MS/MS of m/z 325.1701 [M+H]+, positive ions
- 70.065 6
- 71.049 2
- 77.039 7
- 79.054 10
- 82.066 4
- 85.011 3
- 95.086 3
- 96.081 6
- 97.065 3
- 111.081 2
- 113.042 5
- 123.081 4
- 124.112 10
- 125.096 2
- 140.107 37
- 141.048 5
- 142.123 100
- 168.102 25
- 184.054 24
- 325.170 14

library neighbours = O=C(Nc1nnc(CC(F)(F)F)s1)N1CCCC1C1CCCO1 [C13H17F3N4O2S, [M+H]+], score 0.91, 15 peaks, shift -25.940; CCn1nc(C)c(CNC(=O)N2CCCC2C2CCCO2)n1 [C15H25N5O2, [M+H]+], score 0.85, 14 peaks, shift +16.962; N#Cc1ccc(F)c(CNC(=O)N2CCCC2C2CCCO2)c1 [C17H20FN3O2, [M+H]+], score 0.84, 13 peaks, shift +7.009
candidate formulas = C15H24N4O2S (+2.5 ppm), C10H25ClN8S (+5.2 ppm), C15H21FN4O3 (+9.4 ppm); 32 CHNOPSFCl formulas within 10 ppm
formula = C15H24N4O2S
groups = urea, pyrrolidine
name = 2-(oxolan-2-yl)-N-{[5-(propan-2-yl)-1,3,4-thiadiazol-2-yl]methyl}pyrrolidine-1-carboxamide
smiles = CC(C)c1nnc(CNC(=O)N2CCCC2C2CCCO2)s1
instrument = Bruker timsTOF Pro 2
collision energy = 20/40/60 eV combined
ccs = 177.4
